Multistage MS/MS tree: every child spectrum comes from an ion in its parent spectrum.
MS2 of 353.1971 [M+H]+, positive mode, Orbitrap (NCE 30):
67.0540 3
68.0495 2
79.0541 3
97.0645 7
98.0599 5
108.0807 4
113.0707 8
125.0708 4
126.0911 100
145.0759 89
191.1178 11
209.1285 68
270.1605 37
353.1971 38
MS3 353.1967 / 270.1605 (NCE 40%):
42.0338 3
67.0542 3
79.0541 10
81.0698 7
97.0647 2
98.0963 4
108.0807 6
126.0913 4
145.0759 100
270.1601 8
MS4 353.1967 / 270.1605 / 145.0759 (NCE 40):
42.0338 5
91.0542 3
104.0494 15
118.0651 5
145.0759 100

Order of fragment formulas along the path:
C20H25N4O2+, minus C4H5NO gives C16H20N3O+, minus C7H11NO gives C9H9N2+
formula: C20H24N4O2
smiles: Cc1cc(CNC2CC(Cn3ccnc3-c3ccccc3)CC2O)no1
